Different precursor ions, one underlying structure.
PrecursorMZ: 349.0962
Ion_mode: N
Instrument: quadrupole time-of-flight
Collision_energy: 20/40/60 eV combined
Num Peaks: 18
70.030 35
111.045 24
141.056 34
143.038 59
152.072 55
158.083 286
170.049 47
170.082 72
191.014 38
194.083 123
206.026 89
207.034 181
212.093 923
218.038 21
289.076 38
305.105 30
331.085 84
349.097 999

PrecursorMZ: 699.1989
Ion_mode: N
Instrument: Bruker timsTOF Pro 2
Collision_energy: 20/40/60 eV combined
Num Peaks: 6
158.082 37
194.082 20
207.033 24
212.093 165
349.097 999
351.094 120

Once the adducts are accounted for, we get 350.1035 from 349.0962 as [M-H]-, 350.1031 from 699.1989 as [2M-H]-.
Suggest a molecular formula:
C17H19ClN2O4
Which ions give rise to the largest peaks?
from the [2M-H]- precursor, 349.097 C17H18ClN2O4-, 158.082 C7H12NO3-
Translate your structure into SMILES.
O=C(O)CC1(NCc2cc(-c3ccc(Cl)cc3)no2)CCOCC1
